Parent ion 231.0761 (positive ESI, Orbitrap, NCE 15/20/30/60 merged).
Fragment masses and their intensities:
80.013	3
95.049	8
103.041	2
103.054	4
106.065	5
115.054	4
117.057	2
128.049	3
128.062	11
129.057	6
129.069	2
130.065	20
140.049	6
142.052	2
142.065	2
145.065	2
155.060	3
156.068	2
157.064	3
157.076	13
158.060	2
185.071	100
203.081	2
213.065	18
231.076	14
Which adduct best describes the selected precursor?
[M+H]+
Molecular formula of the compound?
C12H10N2O3
In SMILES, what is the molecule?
O=C(O)Cn1nc(-c2ccccc2)ccc1=O
